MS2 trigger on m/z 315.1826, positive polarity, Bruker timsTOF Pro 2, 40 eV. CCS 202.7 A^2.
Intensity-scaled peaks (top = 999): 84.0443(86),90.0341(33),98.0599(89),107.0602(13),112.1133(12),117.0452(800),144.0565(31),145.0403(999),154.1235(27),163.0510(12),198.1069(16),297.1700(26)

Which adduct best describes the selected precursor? [M+H]+. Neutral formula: C17H22N4O2. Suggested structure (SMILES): CC(C)(C)C1NC(=O)CCC1NC(=O)c1cc2cccn2cn1.
